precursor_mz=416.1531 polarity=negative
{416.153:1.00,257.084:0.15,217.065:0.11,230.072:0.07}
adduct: [M-H]-
candidate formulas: C17H28ClN5O3S (+0.6 ppm), C23H20FN5O2 (+0.7 ppm), C17H22F3N5O4 (-4.8 ppm); 70 CHNOPSFCl formulas within 5 ppm
formula: C23H20FN5O2
fragments: 257.084 C13H10FN4O-
smiles: C1CCc2ccc(NC(=O)Cn3cc(-c4noc(-c5ccc(F)cc5)n4)nc3C)cc21
instrument: Orbitrap ID-X
collision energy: NCE 20
